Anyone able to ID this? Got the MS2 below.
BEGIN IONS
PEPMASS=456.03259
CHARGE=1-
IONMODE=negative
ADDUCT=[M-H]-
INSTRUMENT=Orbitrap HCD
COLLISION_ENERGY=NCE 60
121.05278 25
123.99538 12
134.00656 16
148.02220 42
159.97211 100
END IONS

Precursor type [M-H]-; M(neutral) = 456.03259 + 1.0073 = 457.0399 Da.
182 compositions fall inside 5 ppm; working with C22H17Cl2N3O2S (-4.3 ppm; RDBE 15).
Proposed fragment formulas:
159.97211 C6H4Cl2N-, loss of C16H12N2O2S
148.02220 C8H6NS-, loss of C14H10Cl2N2O2
134.00656 C7H4NS-, loss of C15H12Cl2N2O2
123.99538 C6H3ClN-, loss of C16H13ClN2O2S
Putative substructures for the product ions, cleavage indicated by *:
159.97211 *Nc1ccc(Cl)c(Cl)c1
148.02220 *Cc1nc2ccccc2s1
134.00656 *c1nc2ccccc2s1
Taken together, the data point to diflapolin (C22H17Cl2N3O2S; Cc1cc(OCc2nc3ccccc3s2)ccc1NC(=O)Nc1ccc(Cl)c(Cl)c1).
